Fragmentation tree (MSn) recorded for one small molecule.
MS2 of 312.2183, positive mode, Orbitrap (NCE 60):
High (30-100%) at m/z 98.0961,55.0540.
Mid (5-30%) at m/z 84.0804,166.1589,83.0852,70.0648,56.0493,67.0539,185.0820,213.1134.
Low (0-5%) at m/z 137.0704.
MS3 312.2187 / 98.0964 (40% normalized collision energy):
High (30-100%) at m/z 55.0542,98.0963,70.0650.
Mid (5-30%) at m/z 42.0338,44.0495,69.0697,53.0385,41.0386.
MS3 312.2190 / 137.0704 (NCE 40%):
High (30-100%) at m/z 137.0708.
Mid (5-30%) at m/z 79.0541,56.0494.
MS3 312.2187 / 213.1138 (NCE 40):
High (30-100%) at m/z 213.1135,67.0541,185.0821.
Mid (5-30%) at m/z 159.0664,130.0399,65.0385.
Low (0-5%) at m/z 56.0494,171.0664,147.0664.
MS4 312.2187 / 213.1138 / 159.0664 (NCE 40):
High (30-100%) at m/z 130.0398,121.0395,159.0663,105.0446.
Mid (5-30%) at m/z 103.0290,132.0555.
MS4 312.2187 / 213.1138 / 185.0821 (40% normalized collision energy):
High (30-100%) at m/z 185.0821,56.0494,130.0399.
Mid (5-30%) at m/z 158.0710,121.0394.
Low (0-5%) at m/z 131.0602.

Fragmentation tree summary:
C18H26N5+, minus C12H14N4 gives C6H12N+
C18H26N5+, minus C6H13N gives C12H13N4+, minus C4H6 gives C8H7N4+
C18H26N5+, minus C6H13N gives C12H13N4+, minus C2H4 gives C10H9N4+
adduct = [M+H]+
formula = C18H25N5
smiles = c1cc2c(NC3CCN(CC4CCCC4)CC3)ncnc2cn1
